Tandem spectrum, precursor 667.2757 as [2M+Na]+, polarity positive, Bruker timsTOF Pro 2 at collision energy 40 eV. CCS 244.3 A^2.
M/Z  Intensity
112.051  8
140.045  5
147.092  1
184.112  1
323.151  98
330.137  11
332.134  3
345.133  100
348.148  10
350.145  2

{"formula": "C18H18N4O2", "name": "N-{[1,1'-biphenyl]-2-yl}-N-methyl-2-(4-methyl-5-oxo-4,5-dihydro-1H-1,2,4-triazol-1-yl)acetamide", "smiles": "n1cn(C)c(=O)n1CC(=O)N(C)c1ccccc1-c1ccccc1"}
